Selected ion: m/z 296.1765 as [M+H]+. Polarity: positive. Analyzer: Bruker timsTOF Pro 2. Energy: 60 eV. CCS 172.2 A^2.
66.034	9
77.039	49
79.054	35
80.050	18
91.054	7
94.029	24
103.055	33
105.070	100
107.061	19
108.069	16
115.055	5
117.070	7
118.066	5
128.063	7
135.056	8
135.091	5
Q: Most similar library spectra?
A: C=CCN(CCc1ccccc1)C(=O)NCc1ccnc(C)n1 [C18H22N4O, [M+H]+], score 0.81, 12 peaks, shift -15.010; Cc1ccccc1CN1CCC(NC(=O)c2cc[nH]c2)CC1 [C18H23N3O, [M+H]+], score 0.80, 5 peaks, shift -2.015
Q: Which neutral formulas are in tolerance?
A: C15H22FN3O2 (-1.3 ppm), C18H21N3O (+2.6 ppm), C11H18FN9 (+7.8 ppm); 14 CHNOPSFCl formulas within 10 ppm
Q: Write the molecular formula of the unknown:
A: C18H21N3O
Q: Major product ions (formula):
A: 105.070 C8H9+, 103.055 C8H7+, 94.029 C5H4NO+, 79.054 C6H7+, 77.039 C6H5+
Q: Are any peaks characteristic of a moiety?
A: 91.054 = benzyl/tropylium; 77.039 = phenyl
Q: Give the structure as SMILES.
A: Cc1cccc(CN(C(=O)c2cnc(C)nc2C)C2CC2)c1
